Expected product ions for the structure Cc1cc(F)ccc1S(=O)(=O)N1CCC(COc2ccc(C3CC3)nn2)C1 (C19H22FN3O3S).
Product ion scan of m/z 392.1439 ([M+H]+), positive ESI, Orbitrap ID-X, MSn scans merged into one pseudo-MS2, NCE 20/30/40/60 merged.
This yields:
BEGIN PEAKS
57.013 (I=28)
59.029 (I=8)
63.023 (I=12)
83.029 (I=52)
89.038 (I=4)
109.045 (I=100)
125.040 (I=7)
127.055 (I=4)
137.051 (I=19)
137.071 (I=12)
173.007 (I=24)
202.033 (I=13)
256.080 (I=27)
392.143 (I=3)
END PEAKS
